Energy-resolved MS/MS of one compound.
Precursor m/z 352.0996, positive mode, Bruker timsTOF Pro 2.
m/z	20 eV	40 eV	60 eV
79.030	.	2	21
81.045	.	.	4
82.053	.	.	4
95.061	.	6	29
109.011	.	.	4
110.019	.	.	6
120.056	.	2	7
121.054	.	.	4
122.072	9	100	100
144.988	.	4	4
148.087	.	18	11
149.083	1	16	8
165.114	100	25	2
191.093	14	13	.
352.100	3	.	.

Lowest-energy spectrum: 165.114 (C8H13N4+) on top. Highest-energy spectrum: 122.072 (C6H8N3+) on top.
{"adduct": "[M+H]+", "fragments": "191.093 C9H11N4O+; 165.114 C8H13N4+; 149.083 C7H9N4+; 148.087 C8H10N3+; 122.072 C6H8N3+; 95.061 C5H7N2+; 79.030 C4H3N2+", "formula": "C15H18ClN5OS", "name": "N-[2-(5-chlorothiophen-2-yl)ethyl]-4-(pyrazin-2-yl)piperazine-1-carboxamide", "smiles": "O=C(NCCc1ccc(Cl)s1)N1CCN(c2cnccn2)CC1"}
